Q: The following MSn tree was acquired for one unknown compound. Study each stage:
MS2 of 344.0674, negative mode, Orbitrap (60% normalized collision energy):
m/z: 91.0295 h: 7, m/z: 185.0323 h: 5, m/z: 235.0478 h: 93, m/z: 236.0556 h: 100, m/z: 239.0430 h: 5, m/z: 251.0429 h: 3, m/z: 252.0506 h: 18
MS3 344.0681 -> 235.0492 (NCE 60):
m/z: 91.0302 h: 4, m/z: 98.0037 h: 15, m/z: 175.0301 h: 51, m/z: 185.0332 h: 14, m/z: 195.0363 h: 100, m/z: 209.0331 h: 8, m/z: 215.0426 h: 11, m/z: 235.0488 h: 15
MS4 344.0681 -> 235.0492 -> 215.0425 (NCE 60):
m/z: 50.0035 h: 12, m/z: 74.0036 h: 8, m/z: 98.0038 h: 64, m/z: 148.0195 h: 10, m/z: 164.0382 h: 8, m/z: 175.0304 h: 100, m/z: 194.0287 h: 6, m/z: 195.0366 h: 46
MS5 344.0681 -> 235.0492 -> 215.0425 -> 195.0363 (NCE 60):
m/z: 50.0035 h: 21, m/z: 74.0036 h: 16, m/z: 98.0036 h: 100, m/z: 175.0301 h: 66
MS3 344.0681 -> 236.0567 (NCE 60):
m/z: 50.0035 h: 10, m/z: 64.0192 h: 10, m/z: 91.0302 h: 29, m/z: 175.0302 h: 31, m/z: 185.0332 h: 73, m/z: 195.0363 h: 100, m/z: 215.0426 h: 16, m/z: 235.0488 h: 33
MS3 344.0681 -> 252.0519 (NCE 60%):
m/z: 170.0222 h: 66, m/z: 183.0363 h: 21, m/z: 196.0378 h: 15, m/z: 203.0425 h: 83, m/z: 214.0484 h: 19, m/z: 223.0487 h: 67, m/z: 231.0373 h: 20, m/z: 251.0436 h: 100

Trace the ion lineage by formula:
C14H13F3N3O2S- -(C2H7NO2S)-> C12H6F3N2- -(FH)-> C12H5F2N2- -(FH)-> C12H4FN2-
1. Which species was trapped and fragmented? [M-H]-
2. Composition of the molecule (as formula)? C14H14F3N3O2S
3. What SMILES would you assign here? CN(C)S(=O)(=O)c1ccc(Nc2cccc(C(F)(F)F)c2)nc1
